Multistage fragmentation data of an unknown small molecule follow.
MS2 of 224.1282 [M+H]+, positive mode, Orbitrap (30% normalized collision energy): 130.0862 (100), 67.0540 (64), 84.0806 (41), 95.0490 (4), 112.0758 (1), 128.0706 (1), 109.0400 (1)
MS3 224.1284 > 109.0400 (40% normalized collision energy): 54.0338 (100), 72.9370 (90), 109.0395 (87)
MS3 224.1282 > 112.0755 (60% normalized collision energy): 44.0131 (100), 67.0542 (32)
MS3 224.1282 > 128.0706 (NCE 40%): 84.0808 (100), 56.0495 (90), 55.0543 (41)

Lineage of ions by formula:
C12H18NO3+ -(C6H8O2)-> C6H10NO+
C12H18NO3+ -(C6H8O)-> C6H10NO2+
- Empirical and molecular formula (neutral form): C12H17NO3
- Molecular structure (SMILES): O=C(O)C1CCCCN1C(=O)C1CC=CC1
